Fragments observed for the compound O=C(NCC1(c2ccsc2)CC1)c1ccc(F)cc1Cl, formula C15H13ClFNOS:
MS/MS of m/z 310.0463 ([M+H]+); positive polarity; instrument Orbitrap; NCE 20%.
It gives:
Large (>30%): 156.9850 [C7H3ClFO+] 174.0116 [C7H6ClFNO+]
Medium (5-30%): 137.0418 [C8H9S+] 310.0463 [C15H14ClFNOS+]
